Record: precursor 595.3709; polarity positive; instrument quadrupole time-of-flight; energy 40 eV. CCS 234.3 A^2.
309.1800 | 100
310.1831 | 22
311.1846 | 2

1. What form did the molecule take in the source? [2M+Na]+
2. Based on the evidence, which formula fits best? C15H22N6
3. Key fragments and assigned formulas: 309.1800 C15H22N6Na+
4. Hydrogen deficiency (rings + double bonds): 8
